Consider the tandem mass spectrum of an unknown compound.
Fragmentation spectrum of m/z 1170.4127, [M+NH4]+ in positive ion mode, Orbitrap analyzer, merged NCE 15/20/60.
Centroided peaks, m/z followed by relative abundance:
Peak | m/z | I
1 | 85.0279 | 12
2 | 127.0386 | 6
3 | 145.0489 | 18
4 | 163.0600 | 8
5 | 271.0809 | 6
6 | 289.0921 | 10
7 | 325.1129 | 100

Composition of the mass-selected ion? C42H76NO36+. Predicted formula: C42H72O36. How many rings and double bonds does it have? 7. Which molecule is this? 1-Kestoheptaose. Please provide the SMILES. OCC1OC(OC2(COC3(COC4(COC5(COC6(COC7(CO)OC(CO)C(O)C7O)OC(CO)C(O)C6O)OC(CO)C(O)C5O)OC(CO)C(O)C4O)OC(CO)C(O)C3O)OC(CO)C(O)C2O)C(O)C(O)C1O.
